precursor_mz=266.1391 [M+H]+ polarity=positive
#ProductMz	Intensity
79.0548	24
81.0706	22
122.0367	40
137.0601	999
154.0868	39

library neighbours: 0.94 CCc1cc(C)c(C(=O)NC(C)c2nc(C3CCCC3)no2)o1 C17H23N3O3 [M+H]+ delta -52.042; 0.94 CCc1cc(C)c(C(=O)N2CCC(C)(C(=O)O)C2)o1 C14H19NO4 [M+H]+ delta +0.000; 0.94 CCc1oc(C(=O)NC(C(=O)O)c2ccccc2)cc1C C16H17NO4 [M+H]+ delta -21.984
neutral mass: 265.1314
formula: C14H19NO4
precursor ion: C14H20NO4+
smiles: C(C)(NC(=O)c1oc(CC)cc1C)(C(=O)O)C1CC1
instrument: Bruker timsTOF Pro 2
collision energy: 40 eV
ccs: 159.4
